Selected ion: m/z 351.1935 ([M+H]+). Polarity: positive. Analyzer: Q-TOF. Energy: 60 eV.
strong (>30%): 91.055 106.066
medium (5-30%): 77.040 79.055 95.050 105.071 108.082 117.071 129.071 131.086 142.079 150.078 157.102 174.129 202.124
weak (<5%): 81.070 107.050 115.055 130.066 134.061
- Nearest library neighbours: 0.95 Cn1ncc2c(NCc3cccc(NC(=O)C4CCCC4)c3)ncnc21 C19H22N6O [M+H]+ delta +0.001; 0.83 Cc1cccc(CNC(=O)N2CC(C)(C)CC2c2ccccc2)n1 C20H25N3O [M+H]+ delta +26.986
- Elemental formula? C19H22N6O
- Peak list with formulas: 106.066 C7H8N+, 91.055 C7H7+, 79.055 C6H7+
- Class-specific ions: 91.055 = benzyl/tropylium, 77.040 = phenyl
- Compute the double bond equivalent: 12
- functional_groups: amide; benzene ring; pyrazole; pyrimidine
- Translate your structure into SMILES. Cn1cc2c(NCc3cccc(NC(=O)C4CCCC4)c3)ncnc2n1
